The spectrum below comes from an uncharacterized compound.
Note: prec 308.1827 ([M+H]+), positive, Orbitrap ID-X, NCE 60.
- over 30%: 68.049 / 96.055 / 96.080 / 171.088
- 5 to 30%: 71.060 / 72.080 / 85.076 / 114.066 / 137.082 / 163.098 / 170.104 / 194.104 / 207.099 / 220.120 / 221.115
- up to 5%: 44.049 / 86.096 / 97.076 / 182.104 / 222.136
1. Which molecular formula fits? C13H21N7O2
2. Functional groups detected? amide; methoxy; aniline nitrogen; nitrile
3. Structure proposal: CCN(CC)C(=O)CN(C#N)c1nc(OC)nc(N(C)C)n1
